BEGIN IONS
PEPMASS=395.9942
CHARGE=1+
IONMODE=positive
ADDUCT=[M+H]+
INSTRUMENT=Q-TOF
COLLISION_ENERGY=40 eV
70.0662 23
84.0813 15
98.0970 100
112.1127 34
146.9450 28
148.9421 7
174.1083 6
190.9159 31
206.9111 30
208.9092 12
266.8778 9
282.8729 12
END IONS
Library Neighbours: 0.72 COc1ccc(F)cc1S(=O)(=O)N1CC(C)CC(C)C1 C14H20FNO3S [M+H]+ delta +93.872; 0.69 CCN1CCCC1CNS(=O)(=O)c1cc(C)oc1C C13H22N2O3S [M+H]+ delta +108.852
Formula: C13H18BrNO4S2
Fragments: 206.9111 C5H4BrO2S+; 190.9159 C5H4BrOS+; 112.1127 C7H14N+; 98.0970 C6H12N+; 70.0662 C4H8N+
Name: methyl 4-bromo-5-[cyclopropyl(2-methylpropyl)sulfamoyl]thiophene-2-carboxylate
Smiles: S(=O)(=O)(c1sc(C(=O)OC)cc1Br)N(CC(C)C)C1CC1
